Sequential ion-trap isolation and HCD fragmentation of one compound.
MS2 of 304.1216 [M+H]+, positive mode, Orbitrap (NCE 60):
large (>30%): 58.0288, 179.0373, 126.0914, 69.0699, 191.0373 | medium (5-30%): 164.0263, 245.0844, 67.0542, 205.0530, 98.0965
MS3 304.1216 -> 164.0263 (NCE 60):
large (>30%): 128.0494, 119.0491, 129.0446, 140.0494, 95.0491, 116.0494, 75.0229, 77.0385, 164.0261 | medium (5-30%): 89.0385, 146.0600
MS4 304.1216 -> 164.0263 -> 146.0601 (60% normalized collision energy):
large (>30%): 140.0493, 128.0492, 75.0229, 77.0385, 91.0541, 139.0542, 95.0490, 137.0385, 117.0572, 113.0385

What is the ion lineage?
C16H19ClN3O+ -(C7H12N2O)-> C9H7ClN+
- Which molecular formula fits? C16H18ClN3O
- What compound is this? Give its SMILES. CNC(=O)C1CCN(c2ccnc3c(Cl)cccc23)CC1
